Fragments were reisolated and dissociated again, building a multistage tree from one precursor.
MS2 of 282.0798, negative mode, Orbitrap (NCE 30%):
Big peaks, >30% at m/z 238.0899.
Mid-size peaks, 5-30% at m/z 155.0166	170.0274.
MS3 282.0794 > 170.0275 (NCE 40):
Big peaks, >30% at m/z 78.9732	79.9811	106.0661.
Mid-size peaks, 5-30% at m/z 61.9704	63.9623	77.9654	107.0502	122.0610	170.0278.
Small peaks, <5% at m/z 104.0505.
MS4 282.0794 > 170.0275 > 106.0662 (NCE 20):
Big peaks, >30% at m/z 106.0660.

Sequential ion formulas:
C13H16NO4S- -(C6H8O2)-> C7H8NO2S-
1. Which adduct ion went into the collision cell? [M-H]-
2. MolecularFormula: C13H17NO4S
3. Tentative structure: O=S(=O)(c1ccc(C)cc1)N1CCCC(C(=O)O)C1
